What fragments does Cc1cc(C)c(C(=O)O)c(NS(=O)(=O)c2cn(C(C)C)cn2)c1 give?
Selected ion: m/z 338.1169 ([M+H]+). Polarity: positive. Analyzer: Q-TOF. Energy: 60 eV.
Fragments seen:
- abundant (>30%): 91.055,118.066,120.057,132.081,147.068,159.093,160.076,198.066,199.074,214.098
- less abundant (5-30%): 119.050,187.087
